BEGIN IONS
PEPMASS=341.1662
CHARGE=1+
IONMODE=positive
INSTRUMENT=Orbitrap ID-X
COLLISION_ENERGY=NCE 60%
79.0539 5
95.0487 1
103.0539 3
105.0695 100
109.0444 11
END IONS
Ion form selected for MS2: [M+H]+. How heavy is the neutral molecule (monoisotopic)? 340.1587. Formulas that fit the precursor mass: C20H21FN2O2 (+0.6 ppm), C13H21FN8S (-1.4 ppm), C14H27Cl2FN4 (-2.2 ppm); 23 CHNOPSFCl formulas within 5 ppm. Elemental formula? C20H21FN2O2. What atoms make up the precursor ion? C20H22FN2O2+. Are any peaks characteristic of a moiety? 109.0444 = fluorobenzyl. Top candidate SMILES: Cc1ccc(CN2CC(C(=O)CNc3ccc(F)cc3)CC2=O)cc1.
